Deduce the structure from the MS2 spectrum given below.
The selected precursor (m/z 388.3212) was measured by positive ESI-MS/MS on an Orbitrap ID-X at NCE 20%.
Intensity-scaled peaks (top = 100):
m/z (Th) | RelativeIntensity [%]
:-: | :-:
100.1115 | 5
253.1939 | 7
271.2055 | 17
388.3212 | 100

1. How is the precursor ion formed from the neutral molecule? [M+H]+
2. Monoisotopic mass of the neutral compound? 387.3137
3. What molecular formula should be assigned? C25H41NO2
4. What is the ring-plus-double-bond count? 6
5. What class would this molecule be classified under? Androstane steroids
6. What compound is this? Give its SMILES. CCN(CC)CCOC1CCC2(C)C(=CCC3C4CCC(=O)C4(C)CCC32)C1
